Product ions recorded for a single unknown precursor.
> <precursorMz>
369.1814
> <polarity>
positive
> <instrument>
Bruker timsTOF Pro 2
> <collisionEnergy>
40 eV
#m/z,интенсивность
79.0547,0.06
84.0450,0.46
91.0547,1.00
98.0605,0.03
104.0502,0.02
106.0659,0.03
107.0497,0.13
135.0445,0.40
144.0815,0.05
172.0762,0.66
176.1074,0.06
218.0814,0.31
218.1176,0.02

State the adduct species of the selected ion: [M+H]+. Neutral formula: C21H24N2O4. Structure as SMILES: O=C(CC1CN(Cc2ccccc2)CCO1)NC(C(=O)O)c1ccccc1.
